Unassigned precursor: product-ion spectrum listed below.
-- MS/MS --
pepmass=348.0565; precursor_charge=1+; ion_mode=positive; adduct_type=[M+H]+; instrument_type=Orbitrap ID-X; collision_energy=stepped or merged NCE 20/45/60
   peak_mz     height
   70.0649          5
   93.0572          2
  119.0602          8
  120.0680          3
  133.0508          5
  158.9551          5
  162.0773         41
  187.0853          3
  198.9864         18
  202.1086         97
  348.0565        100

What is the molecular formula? C13H14BrN7. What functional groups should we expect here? aniline nitrogen, pyrazole, pyrimidine, aryl bromide. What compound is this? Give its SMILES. Cn1ncc2c(N3CC(Cn4cc(Br)cn4)C3)ncnc21.
